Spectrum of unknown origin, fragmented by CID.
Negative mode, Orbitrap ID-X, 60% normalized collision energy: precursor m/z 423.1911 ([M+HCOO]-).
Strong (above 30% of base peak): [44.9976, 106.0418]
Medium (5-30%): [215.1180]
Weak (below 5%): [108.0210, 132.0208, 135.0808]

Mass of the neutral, [M+HCOO]- basis: 423.1911 - 44.9982 = 378.1929 Da
Formula: C23H26N2O3, -3.8 ppm, RDBE 12 (one of 30 candidates at 5 ppm).
Interpreting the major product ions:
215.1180 C13H15N2O-, loss of C11H12O4
132.0208 C8H4O2-, loss of C16H23N2O3
106.0418 C7H6O-, loss of C17H21N2O4
Likely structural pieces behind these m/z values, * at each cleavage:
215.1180 *Nc1ccc2c(c1)CCCN2C(=O)C1CC1
132.0208 *Oc1ccc(CC(*)=O)cc1
Formula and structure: C23H26N2O3; CCOc1ccc(CC(=O)Nc2ccc3c(c2)CCCN3C(=O)C2CC2)cc1
